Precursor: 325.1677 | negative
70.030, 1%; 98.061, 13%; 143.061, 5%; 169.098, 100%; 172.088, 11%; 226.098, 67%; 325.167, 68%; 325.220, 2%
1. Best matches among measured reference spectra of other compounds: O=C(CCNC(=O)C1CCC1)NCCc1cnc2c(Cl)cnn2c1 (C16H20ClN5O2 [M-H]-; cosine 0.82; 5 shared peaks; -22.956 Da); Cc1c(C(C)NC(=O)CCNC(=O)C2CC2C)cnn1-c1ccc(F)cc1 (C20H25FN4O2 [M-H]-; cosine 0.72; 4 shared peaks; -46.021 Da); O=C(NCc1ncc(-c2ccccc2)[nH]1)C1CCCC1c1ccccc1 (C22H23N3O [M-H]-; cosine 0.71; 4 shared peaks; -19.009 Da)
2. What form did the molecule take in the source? [M-H]-
3. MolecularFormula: C18H22N4O2
4. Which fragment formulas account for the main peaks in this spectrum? 226.098 C13H12N3O-, 169.098 C8H13N2O2-, 98.061 C5H8NO-
5. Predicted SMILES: CC1CC1C(=O)NCCC(=O)NCc1ncc(-c2ccccc2)[nH]1
6. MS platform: Bruker timsTOF Pro 2
7. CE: 20 eV
8. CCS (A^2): 194.3
